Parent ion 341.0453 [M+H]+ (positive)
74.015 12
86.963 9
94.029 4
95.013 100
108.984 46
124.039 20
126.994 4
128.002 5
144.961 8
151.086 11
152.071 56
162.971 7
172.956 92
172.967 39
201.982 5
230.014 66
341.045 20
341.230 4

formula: C15H14Cl2N2O3
smiles: O=C(NCCCNC(=O)c1cc(Cl)ccc1Cl)c1ccco1
name: N-{3-[(2,5-dichlorobenzoyl)amino]propyl}-2-furamide
instrument: Orbitrap ID-X, MSn scans merged into one pseudo-MS2
collision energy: merged NCE 20/30/40/60
